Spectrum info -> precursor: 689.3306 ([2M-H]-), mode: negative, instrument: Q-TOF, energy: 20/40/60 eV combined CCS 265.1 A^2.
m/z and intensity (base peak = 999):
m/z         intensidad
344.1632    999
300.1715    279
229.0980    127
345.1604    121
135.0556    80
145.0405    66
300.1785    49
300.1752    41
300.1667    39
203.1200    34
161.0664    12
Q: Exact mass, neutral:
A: 345.1689
Q: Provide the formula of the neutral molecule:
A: C18H23N3O4
Q: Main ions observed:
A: 344.1632 C18H22N3O4-; 300.1715 C17H22N3O2-; 229.0980 C13H13N2O2-; 145.0405 C8H5N2O-; 135.0556 C7H7N2O-
Q: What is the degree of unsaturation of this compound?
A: 9
Q: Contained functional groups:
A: carboxylic acid; amide; pyridine; piperidine; pyrrolidine
Q: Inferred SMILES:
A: Cc1ncc(C(=O)O)cc1C(=O)N1CCC(C(=O)N2CCCC2)CC1
